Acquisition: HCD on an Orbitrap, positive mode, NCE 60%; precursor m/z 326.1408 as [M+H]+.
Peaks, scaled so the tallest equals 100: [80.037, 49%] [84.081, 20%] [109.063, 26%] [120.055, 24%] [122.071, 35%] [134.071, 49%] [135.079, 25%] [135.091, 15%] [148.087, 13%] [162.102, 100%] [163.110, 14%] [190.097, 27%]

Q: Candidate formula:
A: C17H16FN5O
Q: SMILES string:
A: Fc1ccccc1-c1noc(-c2cncnc2N2CCCCC2)n1
